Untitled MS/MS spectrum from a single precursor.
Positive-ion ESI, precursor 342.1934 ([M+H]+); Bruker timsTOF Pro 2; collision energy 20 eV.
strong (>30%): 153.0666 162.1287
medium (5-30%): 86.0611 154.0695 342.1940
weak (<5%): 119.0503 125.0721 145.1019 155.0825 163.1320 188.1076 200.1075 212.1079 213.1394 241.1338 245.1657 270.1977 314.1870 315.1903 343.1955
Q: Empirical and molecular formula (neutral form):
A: C18H23N5O2
Q: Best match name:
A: N,N-dimethyl-2-{4-[3-(2-methylphenyl)pyrrolidine-1-carbonyl]-1H-1,2,3-triazol-1-yl}acetamide
Q: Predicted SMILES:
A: Cc1ccccc1C1CCN(C(=O)c2cn(CC(=O)N(C)C)nn2)C1
